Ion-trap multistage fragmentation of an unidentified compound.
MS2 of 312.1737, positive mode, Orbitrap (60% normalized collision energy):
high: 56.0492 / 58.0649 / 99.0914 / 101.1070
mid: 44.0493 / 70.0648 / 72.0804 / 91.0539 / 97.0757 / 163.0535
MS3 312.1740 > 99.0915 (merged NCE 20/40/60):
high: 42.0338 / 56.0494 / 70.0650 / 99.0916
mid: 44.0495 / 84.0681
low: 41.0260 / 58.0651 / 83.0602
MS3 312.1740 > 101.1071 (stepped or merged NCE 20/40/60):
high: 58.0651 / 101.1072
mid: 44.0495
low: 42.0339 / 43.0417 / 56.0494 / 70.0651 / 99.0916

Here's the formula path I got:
C15H26N3O2S+ -(C10H15NO2S)-> C5H11N2+
C15H26N3O2S+ -(C10H13NO2S)-> C5H13N2+
{"adduct": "[M+H]+", "formula": "C15H25N3O2S", "smiles": "CCC(CNS(=O)(=O)N1CCN(C)CC1)c1ccccc1"}
